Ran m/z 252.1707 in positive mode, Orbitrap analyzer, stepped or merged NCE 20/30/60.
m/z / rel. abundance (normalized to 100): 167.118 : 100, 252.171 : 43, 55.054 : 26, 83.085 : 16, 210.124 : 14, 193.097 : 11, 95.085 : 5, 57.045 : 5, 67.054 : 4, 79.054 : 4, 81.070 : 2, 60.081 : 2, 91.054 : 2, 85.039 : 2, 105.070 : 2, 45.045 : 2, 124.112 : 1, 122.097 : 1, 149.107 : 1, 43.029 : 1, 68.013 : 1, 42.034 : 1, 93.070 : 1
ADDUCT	[M+H]+
FORMULA	C13H21N3O2
SMILES	CC(C)NC(=O)Nc1cc(C2(C)CCCC2)on1
